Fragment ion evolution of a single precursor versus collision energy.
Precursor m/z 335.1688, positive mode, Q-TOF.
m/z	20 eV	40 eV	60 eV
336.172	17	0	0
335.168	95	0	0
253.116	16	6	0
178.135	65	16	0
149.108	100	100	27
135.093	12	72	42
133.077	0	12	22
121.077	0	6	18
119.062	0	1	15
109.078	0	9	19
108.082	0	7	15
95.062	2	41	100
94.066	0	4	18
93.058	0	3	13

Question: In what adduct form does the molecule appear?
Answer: [M+H]+
Question: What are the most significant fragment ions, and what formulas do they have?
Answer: 253.116 C13H15F2N2O+
Question: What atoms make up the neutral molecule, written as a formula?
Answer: C17H20F2N4O
Question: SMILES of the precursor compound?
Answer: Cn1nccc1C1CCCCN1CC(=O)Nc1c(F)cccc1F
